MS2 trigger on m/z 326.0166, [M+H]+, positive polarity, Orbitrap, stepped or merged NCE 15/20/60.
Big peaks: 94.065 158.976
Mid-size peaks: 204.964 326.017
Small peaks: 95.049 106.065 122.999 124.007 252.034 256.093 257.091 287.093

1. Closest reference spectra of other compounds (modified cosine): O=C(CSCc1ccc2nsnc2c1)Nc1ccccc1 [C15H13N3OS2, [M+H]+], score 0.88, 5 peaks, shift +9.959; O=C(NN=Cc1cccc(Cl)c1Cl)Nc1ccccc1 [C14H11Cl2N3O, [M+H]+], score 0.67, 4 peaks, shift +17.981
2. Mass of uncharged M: 325.0095
3. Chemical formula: C15H13Cl2NOS
4. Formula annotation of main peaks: 204.964 C8H7Cl2S+, 158.976 C7H5Cl2+, 122.999 C7H4Cl+, 94.065 C6H8N+
5. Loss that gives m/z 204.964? C7H7NO
6. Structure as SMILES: c1ccccc1NC(=O)CSCc1c(Cl)cccc1Cl
